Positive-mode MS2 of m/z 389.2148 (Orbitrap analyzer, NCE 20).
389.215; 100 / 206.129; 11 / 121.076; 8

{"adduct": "[M+H]+", "neutral_mass": "388.2075", "candidate_formulas": "C21H26F2N4O (+0.1 ppm), C23H30ClFN2 (-1.6 ppm), C18H33ClN4OS (+3.0 ppm), C17H35Cl2FN2O2 (+4.0 ppm), C11H27F3N10S (-4.6 ppm); 35 CHNOPSFCl formulas within 5 ppm", "formula": "C21H26F2N4O", "smiles": "Cn1ccnc1C1CN(CCCc2c(F)cccc2F)CC1NC(=O)C1CC1"}
